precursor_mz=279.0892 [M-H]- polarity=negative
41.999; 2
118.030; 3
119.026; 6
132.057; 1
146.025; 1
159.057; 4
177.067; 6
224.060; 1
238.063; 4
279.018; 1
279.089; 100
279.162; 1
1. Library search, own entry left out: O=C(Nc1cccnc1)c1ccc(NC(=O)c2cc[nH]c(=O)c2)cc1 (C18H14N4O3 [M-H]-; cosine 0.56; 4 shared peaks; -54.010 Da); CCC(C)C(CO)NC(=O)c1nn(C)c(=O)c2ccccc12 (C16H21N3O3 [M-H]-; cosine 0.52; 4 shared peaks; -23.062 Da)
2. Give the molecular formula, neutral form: C15H12N4O2
3. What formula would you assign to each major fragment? 159.057 C9H7N2O-; 119.026 C6H3N2O-; 118.030 C7H4NO-
4. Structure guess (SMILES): Cc1noc(-c2ccccc2C(=O)Nc2ccncc2)n1
5. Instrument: Orbitrap ID-X
6. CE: NCE 20%
